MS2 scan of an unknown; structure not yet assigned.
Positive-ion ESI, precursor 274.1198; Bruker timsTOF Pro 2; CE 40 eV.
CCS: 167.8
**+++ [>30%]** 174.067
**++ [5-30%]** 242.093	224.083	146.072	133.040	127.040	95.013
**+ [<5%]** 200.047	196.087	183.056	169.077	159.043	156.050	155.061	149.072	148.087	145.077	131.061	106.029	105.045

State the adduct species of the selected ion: [M+H]+
Neutral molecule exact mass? 273.1113
Report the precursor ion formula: C14H16N3O3+
Formula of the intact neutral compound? C14H15N3O3
functional_groups: ester; amide; methoxy; benzene ring; pyrazole
Canonical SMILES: COC(=O)C1(C(=O)Nc2ccc3c(C)n[nH]c3c2)CC1
